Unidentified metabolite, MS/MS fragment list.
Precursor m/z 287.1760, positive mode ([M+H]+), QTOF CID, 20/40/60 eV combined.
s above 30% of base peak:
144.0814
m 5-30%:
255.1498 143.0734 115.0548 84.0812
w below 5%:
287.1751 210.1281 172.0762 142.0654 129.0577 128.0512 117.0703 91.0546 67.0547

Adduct [M+H]+ -> M = 287.1760 - 1.0073 = 286.1687 Da
Q: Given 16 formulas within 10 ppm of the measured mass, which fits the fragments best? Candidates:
C8H24FN6O2P +1.7 ppm, 90%
C17H22N2O2 +2.1 ppm, 99%
C7H20F2N8O2 +3.5 ppm, 87%
Best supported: C17H22N2O2, mass error +2.1 ppm, RDBE 8.
With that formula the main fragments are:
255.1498 C16H19N2O+, loss of methanol (CH4O)
144.0814 C10H10N+, loss of C7H13NO2
143.0734 C10H9N+, loss of C7H14NO2
142.0654 C10H8N+, loss of C7H15NO2
115.0548 C9H7+, loss of C8H16N2O2
84.0812 C5H10N+, loss of C12H13NO2
Structural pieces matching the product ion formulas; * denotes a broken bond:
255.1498 *C1(CNC(=O)Cc2c[nH]c3cc(C)ccc23)CCC1
144.0814 *Cc1c[nH]c2cc(C)ccc12
143.0734 *Cc1c[nH]c2cc(C)ccc12
142.0654 *Cc1c[nH]c2cc(C)ccc12
The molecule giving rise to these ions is COC1(CNC(=O)Cc2c[nH]c3cc(C)ccc23)CCC1 (C17H22N2O2).
